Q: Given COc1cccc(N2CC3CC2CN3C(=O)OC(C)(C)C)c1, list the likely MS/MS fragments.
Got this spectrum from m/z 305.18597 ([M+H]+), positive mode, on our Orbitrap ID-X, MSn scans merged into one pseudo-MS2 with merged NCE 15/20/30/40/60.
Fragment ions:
56.04943 4 C3H6N+
57.06972 3 C4H9+
67.04155 2 C4H5N+
80.04937 10 C5H6N+
82.06502 28 C5H8N+
134.05998 3 C8H8NO+
136.07570 5 C8H10NO+
147.06779 5 C9H9NO+
160.07567 3 C10H10NO+
162.09133 4 C10H12NO+
173.08358 4 C11H11NO+
186.09138 2 C12H12NO+
188.10698 15 C12H14NO+
205.13361 10 C12H17N2O+
249.12345 100 C13H17N2O3+
305.18622 11 C17H25N2O3+
